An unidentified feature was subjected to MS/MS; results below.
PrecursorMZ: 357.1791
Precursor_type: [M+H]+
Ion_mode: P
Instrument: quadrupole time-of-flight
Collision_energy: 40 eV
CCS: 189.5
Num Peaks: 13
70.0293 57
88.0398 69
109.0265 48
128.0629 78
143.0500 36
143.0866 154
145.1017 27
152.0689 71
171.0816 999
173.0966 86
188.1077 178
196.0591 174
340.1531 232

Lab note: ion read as [M+H]+, so M = 357.1791 - 1.0073 = 356.1718 Da.
formula_candidates=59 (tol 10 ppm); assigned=C18H23F3N2O2; error=+1.9 ppm; rdbe=7
Proposed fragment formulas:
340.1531 C18H21F3NO2+, loss of ammonia (H3N)
196.0591 C7H9F3NO2+, loss of C11H15N
173.0966 C12H13O+, loss of C6H11F3N2O
152.0689 C6H9F3N+, loss of C12H15NO2
109.0265 C4H4F3+, loss of C14H20N2O2
88.0398 C3H6NO2+, loss of C15H18F3N
70.0293 C3H4NO+, loss of C15H20F3NO
Taken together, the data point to CC1C(C(F)(F)F)OCCN1C(=O)c1ccc2c(c1)C(CN)CCC2 (C18H23F3N2O2).
